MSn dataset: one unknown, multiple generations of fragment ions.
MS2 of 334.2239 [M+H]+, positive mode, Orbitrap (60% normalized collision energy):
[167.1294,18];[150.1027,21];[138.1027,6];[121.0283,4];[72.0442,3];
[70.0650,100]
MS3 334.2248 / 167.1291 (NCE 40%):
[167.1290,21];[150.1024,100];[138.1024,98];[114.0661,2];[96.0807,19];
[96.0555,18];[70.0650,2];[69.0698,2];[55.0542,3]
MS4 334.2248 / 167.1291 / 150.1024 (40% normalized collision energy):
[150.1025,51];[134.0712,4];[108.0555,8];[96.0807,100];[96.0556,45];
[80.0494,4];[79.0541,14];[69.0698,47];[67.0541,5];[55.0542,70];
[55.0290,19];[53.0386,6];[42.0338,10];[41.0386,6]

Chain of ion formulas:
C17H28N5O2+, minus C9H13NO2 gives C8H15N4+, minus H3N gives C8H12N3+
So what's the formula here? C17H27N5O2
Can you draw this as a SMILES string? c1(CNC(=O)C2CCCN2C(=O)CCC)nnc2n1CCCCC2
